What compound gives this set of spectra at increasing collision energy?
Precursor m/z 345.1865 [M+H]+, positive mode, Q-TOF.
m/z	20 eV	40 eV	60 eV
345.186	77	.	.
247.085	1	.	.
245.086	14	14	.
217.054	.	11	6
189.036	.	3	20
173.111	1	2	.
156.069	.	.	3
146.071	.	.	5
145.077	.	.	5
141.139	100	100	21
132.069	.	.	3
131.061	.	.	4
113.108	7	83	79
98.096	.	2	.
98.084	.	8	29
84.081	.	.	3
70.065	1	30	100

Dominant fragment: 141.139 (C8H17N2+) at low energy, 70.065 (C4H8N+) at high energy.
Fragments	245.086 C12H13N4S+; 217.054 C10H9N4S+; 141.139 C8H17N2+; 113.108 C6H13N2+; 98.084 C5H10N2+; 70.065 C4H8N+
Formula	C17H24N6S
Smiles	CN1CCN(CCCSc2nnc3n(C)c4ccccc4n23)CC1
